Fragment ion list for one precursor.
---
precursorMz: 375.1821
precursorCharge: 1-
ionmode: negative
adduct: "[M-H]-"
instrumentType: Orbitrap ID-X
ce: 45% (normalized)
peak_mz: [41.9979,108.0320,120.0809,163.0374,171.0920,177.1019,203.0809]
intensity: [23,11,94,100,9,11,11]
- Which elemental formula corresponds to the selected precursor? C22H23N4O2-
- To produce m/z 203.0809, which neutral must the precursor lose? C11H12N2
- Which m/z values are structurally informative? 41.9979 = cyanate
- Predicted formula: C22H24N4O2
- Note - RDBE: 13
- Structure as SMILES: Cc1cccc(C)c1NC(=O)CNC(=O)c1cnn(Cc2ccccc2)c1C
